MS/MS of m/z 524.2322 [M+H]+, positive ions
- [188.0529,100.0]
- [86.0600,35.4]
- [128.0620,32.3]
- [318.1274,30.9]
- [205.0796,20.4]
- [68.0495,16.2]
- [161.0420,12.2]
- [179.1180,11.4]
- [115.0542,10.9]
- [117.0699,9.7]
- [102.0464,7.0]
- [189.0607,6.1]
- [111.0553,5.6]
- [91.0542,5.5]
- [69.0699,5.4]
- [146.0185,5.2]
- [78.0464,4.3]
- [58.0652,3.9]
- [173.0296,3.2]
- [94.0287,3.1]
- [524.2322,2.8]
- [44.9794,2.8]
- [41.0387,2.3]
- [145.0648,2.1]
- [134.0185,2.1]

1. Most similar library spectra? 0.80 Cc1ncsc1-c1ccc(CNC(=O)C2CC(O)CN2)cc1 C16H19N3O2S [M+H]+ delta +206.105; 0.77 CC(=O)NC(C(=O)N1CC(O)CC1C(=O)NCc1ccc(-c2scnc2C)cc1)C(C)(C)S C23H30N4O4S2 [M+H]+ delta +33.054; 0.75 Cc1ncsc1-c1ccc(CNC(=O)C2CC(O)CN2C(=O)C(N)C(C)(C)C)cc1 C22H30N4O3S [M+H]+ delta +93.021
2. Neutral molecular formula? C27H33N5O4S
3. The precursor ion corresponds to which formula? C27H34N5O4S+
4. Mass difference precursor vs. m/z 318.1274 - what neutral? C11H14N2O2
5. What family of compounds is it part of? Carboxylic acids and derivatives / Amino acids, peptides, and analogues
6. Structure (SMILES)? c1(-c2scnc2C)ccc(CNC(=O)C2CC(O)CN2C(=O)C(NC(=O)C2(C#N)CC2)C(C)(C)C)cc1
7. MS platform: Orbitrap ID-X, MSn scans merged into one pseudo-MS2
8. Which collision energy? merged NCE 20/30/40/60
